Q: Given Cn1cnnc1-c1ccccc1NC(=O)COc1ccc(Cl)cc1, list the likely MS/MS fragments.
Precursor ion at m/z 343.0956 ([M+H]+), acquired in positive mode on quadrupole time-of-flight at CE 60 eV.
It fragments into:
big peaks (above 30% of base peak) at m/z 111.0004 [C6H4Cl+] 117.0581 [C8H7N+] 173.0831 187.0986 [C10H11N4+].
mid-size peaks (5-30%) at m/z 75.0244 [C6H3+] 77.0397 [C6H5+] 91.0551 [C7H7+] 104.0502 [C7H6N+] 113.0161 [C6H6Cl+] 116.0498 [C8H6N+] 118.0530 118.0655 [C8H8N+] 131.0610 132.0688 143.0616 146.0722 158.0722 [C9H8N3+] 160.0877 [C9H10N3+] 171.0794 175.0985 [C9H11N4+].
CCS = 177.6
